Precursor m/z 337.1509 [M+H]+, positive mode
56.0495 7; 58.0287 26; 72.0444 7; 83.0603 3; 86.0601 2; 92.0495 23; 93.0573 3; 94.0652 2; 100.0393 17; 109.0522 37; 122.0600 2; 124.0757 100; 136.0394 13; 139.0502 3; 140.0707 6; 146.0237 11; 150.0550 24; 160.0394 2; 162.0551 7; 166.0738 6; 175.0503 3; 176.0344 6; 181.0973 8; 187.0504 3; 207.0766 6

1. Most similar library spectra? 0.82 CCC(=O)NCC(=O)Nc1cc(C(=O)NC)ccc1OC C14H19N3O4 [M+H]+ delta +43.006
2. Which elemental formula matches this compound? C15H20N4O5
3. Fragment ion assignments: 181.0973 C9H13N2O2+, 150.0550 C8H8NO2+, 146.0237 C8H4NO2+, 124.0757 C7H10NO+, 100.0393 C4H6NO2+, 92.0495 C6H6N+, 72.0444 C3H6NO+, 58.0287 C2H4NO+
4. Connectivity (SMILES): C(=O)(NC)c1ccc(OC)c(NC(=O)CNC(=O)CNC(C)=O)c1
5. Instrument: Orbitrap ID-X
6. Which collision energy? 60% (normalized)
